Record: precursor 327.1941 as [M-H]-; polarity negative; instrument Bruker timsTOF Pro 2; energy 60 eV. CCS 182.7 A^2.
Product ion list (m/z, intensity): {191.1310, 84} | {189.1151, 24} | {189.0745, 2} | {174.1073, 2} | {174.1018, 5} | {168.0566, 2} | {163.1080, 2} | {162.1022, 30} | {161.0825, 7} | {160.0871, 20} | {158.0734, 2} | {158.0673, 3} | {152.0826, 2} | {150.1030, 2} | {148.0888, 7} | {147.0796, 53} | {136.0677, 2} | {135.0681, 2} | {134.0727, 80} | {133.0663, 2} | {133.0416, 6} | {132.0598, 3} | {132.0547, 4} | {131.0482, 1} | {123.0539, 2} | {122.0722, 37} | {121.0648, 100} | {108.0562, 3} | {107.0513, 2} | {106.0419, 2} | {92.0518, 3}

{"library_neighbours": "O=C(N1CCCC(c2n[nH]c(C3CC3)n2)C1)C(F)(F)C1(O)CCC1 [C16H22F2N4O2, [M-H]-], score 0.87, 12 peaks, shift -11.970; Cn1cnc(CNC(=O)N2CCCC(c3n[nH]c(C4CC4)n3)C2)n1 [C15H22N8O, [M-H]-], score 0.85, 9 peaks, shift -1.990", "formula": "C17H24N6O", "precursor_ion": "C17H23N6O-", "fragments": "191.1310 C10H15N4-; 134.0727 C7H8N3-; 122.0722 C6H8N3-", "smiles": "CCc1nn(C)cc1C(=O)N1CCCC(c2n[nH]c(C3CC3)n2)C1"}
